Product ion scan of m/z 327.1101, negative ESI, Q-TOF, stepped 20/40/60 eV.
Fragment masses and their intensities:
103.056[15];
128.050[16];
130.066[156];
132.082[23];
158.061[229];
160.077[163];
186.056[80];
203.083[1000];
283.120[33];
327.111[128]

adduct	[M-H]-
neutral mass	328.1172
precursor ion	C16H15N4O4-
fragments	203.083 C11H11N2O2-; 160.077 C10H10NO-; 158.061 C10H8NO-
formula	C16H16N4O4
rdbe	11
groups	carboxylic acid; amide; lactam; benzene ring; pyrazole
smiles	c1ccc2c(c1)C(C(=O)Nc1ccn(CC(=O)O)n1)CC(=O)N2C
